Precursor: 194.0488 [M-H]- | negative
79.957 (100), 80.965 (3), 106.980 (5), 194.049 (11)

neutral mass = 195.0565
formula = C6H13NO4S
class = Morpholines
smiles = O=S(=O)(O)CCN1CCOCC1
name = MES
instrument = Orbitrap ID-X
collision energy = 45% (normalized)
